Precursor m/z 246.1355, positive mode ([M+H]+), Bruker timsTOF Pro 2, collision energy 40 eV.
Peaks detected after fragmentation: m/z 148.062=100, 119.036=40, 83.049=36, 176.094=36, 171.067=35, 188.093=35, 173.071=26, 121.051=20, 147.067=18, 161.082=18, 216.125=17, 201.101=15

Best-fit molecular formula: C12H15N5O
What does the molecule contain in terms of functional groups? aniline nitrogen, imidazole, pyrimidine
Molecular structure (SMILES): CCn1cnc2c(NC3C4COCC43)ncnc21
